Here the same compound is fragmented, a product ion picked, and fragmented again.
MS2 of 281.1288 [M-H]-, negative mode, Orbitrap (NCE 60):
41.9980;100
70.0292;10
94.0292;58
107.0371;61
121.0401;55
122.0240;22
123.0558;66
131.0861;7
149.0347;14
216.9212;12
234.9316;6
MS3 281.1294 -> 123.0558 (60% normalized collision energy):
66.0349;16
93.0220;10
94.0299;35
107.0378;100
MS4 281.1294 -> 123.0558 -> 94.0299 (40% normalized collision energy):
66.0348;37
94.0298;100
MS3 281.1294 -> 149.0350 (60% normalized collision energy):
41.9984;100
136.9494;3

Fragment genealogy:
C17H17N2O2- -(C11H10O)-> C6H7N2O- -(CH3N)-> C5H4NO-
C17H17N2O2- -(C10H12)-> C7H5N2O2-
Molecular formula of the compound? C17H18N2O2
Assigned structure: CC1(c2ccccc2)CC1C(=O)NCc1cncc(O)c1
